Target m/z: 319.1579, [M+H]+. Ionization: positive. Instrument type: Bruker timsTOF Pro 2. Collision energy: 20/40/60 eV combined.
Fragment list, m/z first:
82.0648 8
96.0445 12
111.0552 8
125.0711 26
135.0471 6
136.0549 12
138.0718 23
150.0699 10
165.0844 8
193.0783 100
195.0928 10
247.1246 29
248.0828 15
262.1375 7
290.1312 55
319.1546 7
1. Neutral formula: C16H19FN4O2
2. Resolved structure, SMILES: c1cc(F)cc(N2CCN(C(=O)NC3C4CNCC43)CC2=O)c1
